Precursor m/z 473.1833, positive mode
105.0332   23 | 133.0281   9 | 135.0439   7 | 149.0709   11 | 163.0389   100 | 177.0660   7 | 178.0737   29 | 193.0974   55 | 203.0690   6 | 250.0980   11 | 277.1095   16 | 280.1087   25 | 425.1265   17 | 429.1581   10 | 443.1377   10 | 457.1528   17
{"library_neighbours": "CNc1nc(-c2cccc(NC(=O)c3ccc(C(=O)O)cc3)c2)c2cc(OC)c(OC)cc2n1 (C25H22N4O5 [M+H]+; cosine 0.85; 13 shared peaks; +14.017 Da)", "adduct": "[M+H]+", "formula": "C26H24N4O5", "fragments": "457.1528 C25H21N4O5+, 425.1265 C24H17N4O4+, 280.1087 C16H14N3O2+, 163.0389 C9H7O3+, 105.0332 C7H5O+", "groups": "ester; amide; methoxy; benzene ring; pyrimidine", "name": "Lotamilast", "smiles": "CNc1nc(-c2cccc(NC(=O)c3ccc(C(=O)OC)cc3)c2)c2cc(OC)c(OC)cc2n1", "instrument": "Orbitrap ID-X", "collision_energy": "NCE 60"}
